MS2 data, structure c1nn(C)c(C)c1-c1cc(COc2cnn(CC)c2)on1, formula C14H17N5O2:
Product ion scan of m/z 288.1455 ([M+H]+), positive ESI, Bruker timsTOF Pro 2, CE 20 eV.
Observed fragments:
Big peaks, 30-100%: 177.090,288.146
Mid-size peaks, 5-30%: 109.077,125.072,134.072,136.088,148.088,153.067,162.067,176.083
Collision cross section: 175.4
